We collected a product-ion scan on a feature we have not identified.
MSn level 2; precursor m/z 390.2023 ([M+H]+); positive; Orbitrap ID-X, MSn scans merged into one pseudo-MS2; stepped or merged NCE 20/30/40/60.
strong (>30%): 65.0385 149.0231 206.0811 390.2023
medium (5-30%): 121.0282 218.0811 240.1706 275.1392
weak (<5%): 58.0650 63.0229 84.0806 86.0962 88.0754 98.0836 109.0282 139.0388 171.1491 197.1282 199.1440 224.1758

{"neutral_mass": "389.1951", "precursor_ion": "C20H28N3O5+", "fragments": "275.1392 C15H19N2O3+; 240.1706 C12H22N3O2+; 224.1758 C12H22N3O+; 218.0811 C12H12NO3+; 206.0811 C11H12NO3+; 149.0231 C8H5O3+; 121.0282 C7H5O2+; 65.0385 C5H5+", "formula": "C20H27N3O5", "rdbe": "9", "groups": "amide, lactam, methoxy, tertiary amine, benzene ring", "name": "3-[4-(2H-1,3-BENZODIOXOLE-5-CARBONYL)-1,4-DIAZEPAN-1-YL]-1-(2-METHOXYETHYL)PYRROLIDIN-2-ONE", "smiles": "COCCN1CCC(N2CCCN(C(=O)c3ccc4c(c3)OCO4)CC2)C1=O"}
